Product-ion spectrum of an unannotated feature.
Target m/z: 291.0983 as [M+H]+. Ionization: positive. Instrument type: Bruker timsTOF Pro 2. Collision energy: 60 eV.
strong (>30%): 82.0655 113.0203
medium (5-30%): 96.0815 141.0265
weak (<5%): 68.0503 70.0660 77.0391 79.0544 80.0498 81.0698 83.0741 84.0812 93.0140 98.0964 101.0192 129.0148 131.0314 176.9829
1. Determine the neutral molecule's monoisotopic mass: 290.0901
2. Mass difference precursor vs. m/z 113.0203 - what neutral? C6H14N2O2S
3. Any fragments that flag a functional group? 84.0812 = tetrahydropyridinium (piperidine type); 77.0391 = phenyl
4. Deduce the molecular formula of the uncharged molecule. C12H16F2N2O2S
5. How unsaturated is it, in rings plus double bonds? 5
6. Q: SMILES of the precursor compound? O=S(=O)(NCC1CCCNC1)c1cc(F)ccc1F
